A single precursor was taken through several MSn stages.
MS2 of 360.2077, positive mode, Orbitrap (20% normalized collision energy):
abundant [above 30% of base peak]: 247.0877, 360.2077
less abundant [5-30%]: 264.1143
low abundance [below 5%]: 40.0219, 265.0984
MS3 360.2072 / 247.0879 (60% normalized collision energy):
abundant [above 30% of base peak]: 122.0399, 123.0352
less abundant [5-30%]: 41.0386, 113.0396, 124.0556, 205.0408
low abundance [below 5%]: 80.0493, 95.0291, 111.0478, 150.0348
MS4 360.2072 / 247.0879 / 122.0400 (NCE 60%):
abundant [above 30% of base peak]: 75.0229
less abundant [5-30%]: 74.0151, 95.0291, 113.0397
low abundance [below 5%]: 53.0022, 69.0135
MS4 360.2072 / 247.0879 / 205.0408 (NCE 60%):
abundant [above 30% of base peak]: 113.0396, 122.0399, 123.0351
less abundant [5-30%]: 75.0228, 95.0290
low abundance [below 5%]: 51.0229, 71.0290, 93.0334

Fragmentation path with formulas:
C20H27FN3O2+, minus C7H15N gives C13H12FN2O2+, minus C3H6 gives C10H6FN2O2+
Question: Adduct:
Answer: [M+H]+
Question: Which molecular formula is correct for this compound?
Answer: C20H26FN3O2
Question: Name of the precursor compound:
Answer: 1-(4-fluorophenyl)-N-(2-methylcyclohexyl)-4-propoxy-1H-pyrazole-3-carboxamide
Question: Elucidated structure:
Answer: CCCOc1cn(-c2ccc(F)cc2)nc1C(=O)NC1CCCCC1C
